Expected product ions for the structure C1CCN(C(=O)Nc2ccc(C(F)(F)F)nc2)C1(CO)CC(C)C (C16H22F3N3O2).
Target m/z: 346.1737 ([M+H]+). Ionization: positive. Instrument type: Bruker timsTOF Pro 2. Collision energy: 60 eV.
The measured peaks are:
169.0216=100
91.0549=71
143.0427=24
119.0248=16
141.0266=11
189.0278=9 C7H4F3N2O+
81.0702=7 C6H9+
Collision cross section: 178.6
